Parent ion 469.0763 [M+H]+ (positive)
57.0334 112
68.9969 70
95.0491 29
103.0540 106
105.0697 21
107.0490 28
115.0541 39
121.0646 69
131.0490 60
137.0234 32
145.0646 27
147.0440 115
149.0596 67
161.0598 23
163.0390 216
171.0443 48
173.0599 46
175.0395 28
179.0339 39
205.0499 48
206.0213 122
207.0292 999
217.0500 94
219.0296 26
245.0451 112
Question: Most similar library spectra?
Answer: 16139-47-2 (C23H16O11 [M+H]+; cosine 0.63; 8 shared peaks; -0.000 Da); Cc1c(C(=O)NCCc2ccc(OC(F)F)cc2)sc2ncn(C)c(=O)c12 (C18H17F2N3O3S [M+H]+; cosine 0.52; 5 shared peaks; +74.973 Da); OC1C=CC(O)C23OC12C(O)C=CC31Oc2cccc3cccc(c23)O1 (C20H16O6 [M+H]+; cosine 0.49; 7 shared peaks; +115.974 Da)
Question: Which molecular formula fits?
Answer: C23H16O11
Question: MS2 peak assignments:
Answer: 245.0451 C13H9O5+; 217.0500 C12H9O4+; 207.0292 C10H7O5+; 206.0213 C10H6O5+; 163.0390 C9H7O3+; 147.0440 C9H7O2+; 103.0540 C8H7+; 57.0334 C3H5O+
Question: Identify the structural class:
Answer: Benzopyrans / 1-benzopyrans
Question: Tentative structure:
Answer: O=C(O)c1cc(=O)c2c(OCC(O)COc3cccc4oc(C(=O)O)cc(=O)c34)cccc2o1
Question: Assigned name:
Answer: cromolyn
Question: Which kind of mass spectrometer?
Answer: Orbitrap ID-X
Question: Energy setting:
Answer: NCE 60
